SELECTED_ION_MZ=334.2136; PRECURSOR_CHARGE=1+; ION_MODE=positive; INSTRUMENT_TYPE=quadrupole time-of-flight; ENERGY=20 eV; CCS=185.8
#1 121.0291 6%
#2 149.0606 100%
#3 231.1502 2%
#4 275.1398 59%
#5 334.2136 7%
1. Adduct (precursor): [M+H]+
2. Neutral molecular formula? C18H27N3O3
3. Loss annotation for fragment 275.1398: C3H9N
4. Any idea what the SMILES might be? CCOc1ccc(C(=O)N2CCC(NC(=O)N(C)CC)CC2)cc1
